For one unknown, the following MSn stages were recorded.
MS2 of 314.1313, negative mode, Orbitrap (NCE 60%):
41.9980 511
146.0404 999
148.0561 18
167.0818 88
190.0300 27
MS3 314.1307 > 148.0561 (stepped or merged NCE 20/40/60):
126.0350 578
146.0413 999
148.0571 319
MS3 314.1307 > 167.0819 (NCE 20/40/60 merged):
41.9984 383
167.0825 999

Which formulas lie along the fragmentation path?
C17H17FN3O2- -(C8H10N2O2)-> C9H7FN-
C17H17FN3O2- -(C9H6FN)-> C8H11N2O2-
{"adduct": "[M-H]-", "formula": "C17H18FN3O2", "smiles": "NC(=O)C1(NC(=O)c2cnc3ccc(F)cc3c2)CCCCC1"}
